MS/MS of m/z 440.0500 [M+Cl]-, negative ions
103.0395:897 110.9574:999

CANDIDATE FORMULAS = C11H19ClF6N3O2P (-0.4 ppm), C20H20ClNO4S (+1.1 ppm), C12H14F6N5O2P (+4.1 ppm); 105 CHNOPSFCl formulas within 5 ppm
FORMULA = C20H20ClNO4S
SMILES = c1cc(-c2ccsc2)oc1C(O)CNC(=O)C(C)(C)Oc1ccc(Cl)cc1
INSTRUMENT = Orbitrap ID-X
COLLISION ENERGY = merged NCE 15/20/60
